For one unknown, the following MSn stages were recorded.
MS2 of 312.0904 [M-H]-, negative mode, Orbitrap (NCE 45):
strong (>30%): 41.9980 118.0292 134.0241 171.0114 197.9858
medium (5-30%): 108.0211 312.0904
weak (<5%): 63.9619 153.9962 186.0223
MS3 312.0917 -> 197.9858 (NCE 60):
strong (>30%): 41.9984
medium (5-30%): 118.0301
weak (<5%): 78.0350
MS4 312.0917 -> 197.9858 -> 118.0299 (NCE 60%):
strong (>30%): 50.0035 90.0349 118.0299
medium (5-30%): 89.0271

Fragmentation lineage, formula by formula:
C14H18NO5S- -(C7H14O)-> C7H4NO4S-
formula	C14H19NO5S
smiles	COc1ccc(S(=O)(=O)NC(=O)C(C)OCC2CC2)cc1
